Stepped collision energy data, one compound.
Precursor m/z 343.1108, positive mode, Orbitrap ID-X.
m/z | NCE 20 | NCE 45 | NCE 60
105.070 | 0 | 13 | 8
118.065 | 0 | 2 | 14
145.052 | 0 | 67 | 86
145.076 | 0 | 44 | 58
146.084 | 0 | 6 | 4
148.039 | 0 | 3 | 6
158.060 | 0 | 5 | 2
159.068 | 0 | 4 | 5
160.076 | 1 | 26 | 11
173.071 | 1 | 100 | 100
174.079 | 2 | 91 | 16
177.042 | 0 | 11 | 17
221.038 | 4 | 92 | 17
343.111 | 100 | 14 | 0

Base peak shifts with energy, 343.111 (C18H19N2O3S+) first, then 173.071 (C10H9N2O+) at the top of the ramp.
- What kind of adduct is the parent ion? [M+H]+
- Determine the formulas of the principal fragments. 221.038 C10H9N2O2S+; 174.079 C10H10N2O+; 173.071 C10H9N2O+; 160.076 C10H10NO+; 145.076 C9H9N2+; 145.052 C9H7NO+; 118.065 C8H8N+; 105.070 C8H9+
- Which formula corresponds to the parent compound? C18H18N2O3S
- Output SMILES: S(=O)(=O)(Cc1cccc(C)c1)NCc1ccc(-c2ccco2)nc1
